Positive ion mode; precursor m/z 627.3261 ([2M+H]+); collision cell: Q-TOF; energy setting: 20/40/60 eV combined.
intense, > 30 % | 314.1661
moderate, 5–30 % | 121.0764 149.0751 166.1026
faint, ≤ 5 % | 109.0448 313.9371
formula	C18H20FN3O
smiles	O=C(C1CCc2[nH]ncc2C1)N1CC(Cc2ccccc2F)C1
